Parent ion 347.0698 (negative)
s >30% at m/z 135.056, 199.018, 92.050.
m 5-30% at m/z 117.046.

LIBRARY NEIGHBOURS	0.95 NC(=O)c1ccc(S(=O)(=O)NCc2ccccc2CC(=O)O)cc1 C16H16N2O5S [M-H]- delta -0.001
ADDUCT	[M-H]-
CANDIDATE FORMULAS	C10H17N6O4PS (+0.3 ppm), C16H16N2O5S (-2.6 ppm), C13H18Cl2F4N2 (-3.6 ppm), C17H14F2N2O2S (+7.7 ppm), C12H15F2N4O4P (-8.1 ppm); 112 CHNOPSFCl formulas within 10 ppm
FORMULA	C16H16N2O5S
FRAGMENTS	199.018 C7H7N2O3S-; 92.050 C6H6N-
RDBE	10
NAME	3-(4-carbamoylbenzenesulfonamido)-2-phenylpropanoic acid
SMILES	c1cc(S(=O)(=O)NCC(C(=O)O)c2ccccc2)ccc1C(N)=O
INSTRUMENT	Bruker timsTOF Pro 2
COLLISION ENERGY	40 eV
CCS	171.9
